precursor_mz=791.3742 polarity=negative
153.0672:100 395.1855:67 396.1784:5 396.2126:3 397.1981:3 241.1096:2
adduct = [2M-H]-
formula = C20H24N6O3
fragments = 153.0672 C7H9N2O2-
smiles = CC(NC(=O)CCN1C(=O)NC2(CCCC2)C1=O)c1ccc(-n2cncn2)cc1
instrument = Bruker timsTOF Pro 2
collision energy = 60 eV
ccs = 268.5
